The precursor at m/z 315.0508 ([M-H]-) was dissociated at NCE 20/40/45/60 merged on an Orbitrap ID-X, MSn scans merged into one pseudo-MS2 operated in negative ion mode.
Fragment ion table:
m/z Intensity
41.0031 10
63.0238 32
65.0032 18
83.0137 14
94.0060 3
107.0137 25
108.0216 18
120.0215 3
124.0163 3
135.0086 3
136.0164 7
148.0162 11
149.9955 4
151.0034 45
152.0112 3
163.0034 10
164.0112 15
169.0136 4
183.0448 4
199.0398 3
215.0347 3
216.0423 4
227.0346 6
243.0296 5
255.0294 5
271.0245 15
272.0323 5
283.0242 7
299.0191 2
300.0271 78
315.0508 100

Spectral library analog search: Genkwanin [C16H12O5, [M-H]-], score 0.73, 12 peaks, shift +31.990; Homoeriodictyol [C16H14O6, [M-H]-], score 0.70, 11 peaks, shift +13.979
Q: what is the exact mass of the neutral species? 316.0583
Which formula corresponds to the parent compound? C16H12O7
Can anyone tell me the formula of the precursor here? C16H11O7-
Neutral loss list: CH3 (a methyl radical) to 300.0271
Diagnostic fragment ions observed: 151.0034 = flavonoid A-ring RDA ion (1,3A-)
What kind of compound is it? Flavonoids
Top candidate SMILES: COc1ccc(-c2oc3cc(O)cc(O)c3c(=O)c2O)cc1O
Title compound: Tamarixetin
In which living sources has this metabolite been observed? Ginkgo biloba, Chromolaena odorata, Tamarix senegalensis and others
